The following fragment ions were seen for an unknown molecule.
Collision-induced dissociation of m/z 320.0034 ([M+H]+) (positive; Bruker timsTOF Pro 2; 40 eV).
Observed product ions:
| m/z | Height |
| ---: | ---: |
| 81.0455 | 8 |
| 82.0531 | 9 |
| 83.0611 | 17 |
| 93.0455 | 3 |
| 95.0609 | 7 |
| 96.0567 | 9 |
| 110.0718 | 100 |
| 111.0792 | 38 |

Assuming [M+H]+, subtracting the adduct gives 320.0034 - 1.0073 = 318.9961 Da for the neutral.
The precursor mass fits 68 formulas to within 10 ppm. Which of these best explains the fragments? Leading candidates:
C8H12Cl2FN3O3S +0.2 ppm, 100%
C8H10N5O3PS2 -0.5 ppm, 100%
C9H10ClN5O2S2 -1.0 ppm, 100%
C11H11Cl2N3O2S +3.8 ppm, 100%
C10H11ClN3O3PS +4.4 ppm, 100%
Both C11H11Cl2N3O2S and C8H10N5O3PS2 account for the product ions equally. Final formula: C11H11Cl2N3O2S (+3.8 ppm, RDBE 7).
How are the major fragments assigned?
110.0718 C5H8N3+, loss of C6H4Cl2O2S
96.0567 C4H6N3+, loss of C7H6Cl2O2S
95.0609 C5H7N2+, loss of C6H5Cl2NO2S
83.0611 C4H7N2+, loss of C7H5Cl2NO2S
82.0531 C4H6N2+, loss of C7H6Cl2NO2S
81.0455 C4H5N2+, loss of C7H7Cl2NO2S
Annotation: CN(c1ccn(C)n1)S(=O)(=O)c1cccc(Cl)c1Cl, C11H11Cl2N3O2S
